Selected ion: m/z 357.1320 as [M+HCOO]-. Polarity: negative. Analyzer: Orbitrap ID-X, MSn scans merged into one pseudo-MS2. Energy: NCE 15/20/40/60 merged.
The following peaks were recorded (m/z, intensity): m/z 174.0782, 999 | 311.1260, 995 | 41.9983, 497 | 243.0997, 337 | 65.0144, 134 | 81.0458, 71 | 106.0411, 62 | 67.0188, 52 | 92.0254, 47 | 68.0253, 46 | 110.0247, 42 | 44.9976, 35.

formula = C15H16N6O2
fragments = 311.1260 C15H15N6O2-; 174.0782 C8H8N5-; 41.9983 CNO-
neutral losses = CH2O2 (formic acid from the adduct) to 311.1260
diagnostic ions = 41.9983 = cyanate
groups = amide, furan, imidazole, pyrimidine
smiles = n1cnc(-n2ccnc2C)cc1NCCNC(=O)c1ccco1
